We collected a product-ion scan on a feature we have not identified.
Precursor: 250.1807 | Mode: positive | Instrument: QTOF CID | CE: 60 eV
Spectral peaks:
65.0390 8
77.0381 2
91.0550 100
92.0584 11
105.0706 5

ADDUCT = [M+H]+
FORMULA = C15H23NO2
SMILES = CC(C)C(NCC1(O)CCOC1)c1ccccc1
NAME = 3-{[(2-methyl-1-phenylpropyl)amino]methyl}oxolan-3-ol
